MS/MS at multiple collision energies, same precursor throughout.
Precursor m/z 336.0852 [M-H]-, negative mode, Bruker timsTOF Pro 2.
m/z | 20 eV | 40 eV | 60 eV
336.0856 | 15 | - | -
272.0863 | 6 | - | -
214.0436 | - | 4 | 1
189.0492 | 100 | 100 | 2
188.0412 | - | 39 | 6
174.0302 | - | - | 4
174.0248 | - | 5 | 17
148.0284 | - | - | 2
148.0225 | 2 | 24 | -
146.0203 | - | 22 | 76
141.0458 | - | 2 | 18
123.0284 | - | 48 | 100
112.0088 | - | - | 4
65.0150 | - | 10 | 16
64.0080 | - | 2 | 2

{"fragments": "189.0492 C10H9N2S-; 188.0412 C10H8N2S-; 174.0248 C9H6N2S-; 65.0150 C3HN2-", "formula": "C15H19N3O2S2", "smiles": "Cc1nc(NC(=O)NC(C)CS(C)=O)sc1-c1ccccc1", "name": "3-(1-methanesulfinylpropan-2-yl)-1-(4-methyl-5-phenyl-1,3-thiazol-2-yl)urea"}
